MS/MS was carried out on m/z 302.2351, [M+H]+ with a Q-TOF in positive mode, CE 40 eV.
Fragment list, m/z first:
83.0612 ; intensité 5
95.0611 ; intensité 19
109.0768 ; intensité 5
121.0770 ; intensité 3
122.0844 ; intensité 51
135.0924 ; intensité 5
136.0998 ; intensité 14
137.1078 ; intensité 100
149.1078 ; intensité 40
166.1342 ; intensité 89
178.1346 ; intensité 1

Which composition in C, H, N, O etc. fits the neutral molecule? C17H27N5. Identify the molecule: [(3-tert-butyl-1H-pyrazol-4-yl)methyl]({2-methyl-5H,6H,7H,8H-imidazo[1,2-a]pyridin-8-yl}methyl)amine. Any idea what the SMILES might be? C(C)(C)(C)c1n[nH]cc1CNCC1CCCn2cc(C)nc21.
